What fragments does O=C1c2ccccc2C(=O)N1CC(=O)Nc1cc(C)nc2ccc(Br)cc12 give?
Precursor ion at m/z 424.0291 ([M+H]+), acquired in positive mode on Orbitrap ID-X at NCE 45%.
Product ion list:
Large: m/z 237.002
Medium: m/z 160.039 237.986 249.002
Small: m/z 424.029
